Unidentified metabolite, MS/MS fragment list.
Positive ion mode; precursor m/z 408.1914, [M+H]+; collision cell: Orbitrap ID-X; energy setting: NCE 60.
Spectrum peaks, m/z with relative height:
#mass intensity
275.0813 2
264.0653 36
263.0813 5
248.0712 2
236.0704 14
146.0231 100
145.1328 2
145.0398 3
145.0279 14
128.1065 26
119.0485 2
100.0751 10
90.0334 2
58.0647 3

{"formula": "C23H25N3O4", "groups": "amide; tertiary amine; benzene ring; morpholine; furan", "smiles": "O=C(Nc1ccccc1C(=O)NCCCN1CCOCC1)c1cc2ccccc2o1"}
